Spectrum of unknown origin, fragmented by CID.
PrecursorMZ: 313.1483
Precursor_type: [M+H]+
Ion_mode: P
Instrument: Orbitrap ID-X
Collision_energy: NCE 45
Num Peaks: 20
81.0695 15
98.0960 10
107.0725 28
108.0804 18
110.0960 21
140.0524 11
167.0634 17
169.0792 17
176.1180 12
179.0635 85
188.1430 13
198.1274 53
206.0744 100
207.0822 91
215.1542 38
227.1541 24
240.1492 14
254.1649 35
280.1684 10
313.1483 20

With [M+H]+ as the ion type, we get M = 313.1483 - 1.0073 = 312.1410.
16 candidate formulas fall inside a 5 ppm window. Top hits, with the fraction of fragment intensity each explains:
C17H20N4S +0.5 ppm, 100%
C12H23F2N2O3P -1.3 ppm, 87%
C15H22FN2O2P +2.3 ppm, 87%
C14H21FN4OS -3.2 ppm, 100%
Equal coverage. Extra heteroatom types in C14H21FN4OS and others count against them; C17H20N4S stands (+0.5 ppm, RDBE 10).
Taking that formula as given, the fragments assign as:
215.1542 C14H19N2+, loss of C3H2N2S
207.0822 C10H13N3S+, loss of C7H8N
206.0744 C10H12N3S+, loss of C7H9N
198.1274 C14H16N+, loss of C3H5N3S
179.0635 C9H11N2S+, loss of C8H10N2
Substructures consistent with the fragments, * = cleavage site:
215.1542 *N=C(Nc1cccc(C)c1)C1(*)CCCCC1
207.0822 *C1=NC(=S)N(CC#N)C12CCCCC2
206.0744 *C1=NC(=S)N(CC#N)C12CCCCC2
Formula C17H20N4S - structure Cc1cccc(NC2=NC(=S)N(CC#N)C23CCCCC3)c1.
